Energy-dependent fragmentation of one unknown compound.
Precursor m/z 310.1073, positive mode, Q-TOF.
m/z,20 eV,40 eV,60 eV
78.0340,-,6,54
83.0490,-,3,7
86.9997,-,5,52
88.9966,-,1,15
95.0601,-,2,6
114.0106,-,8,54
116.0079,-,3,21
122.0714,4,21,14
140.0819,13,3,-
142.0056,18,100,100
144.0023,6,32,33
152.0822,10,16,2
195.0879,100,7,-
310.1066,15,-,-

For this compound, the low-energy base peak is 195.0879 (C8H11N4O2+) and the high-energy base peak is 142.0056 (C6H5ClNO+).
- Adduct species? [M+H]+
- Assign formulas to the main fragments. 195.0879 C8H11N4O2+; 152.0822 C7H10N3O+; 142.0056 C6H5ClNO+; 140.0819 C6H10N3O+; 122.0714 C6H8N3+; 114.0106 C5H5ClN+; 78.0340 C5H4N+
- Predicted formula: C13H16ClN5O2
- Please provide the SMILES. Cn1cc(Cl)cc1C(=O)NCC1CCOC1c1ncn[nH]1
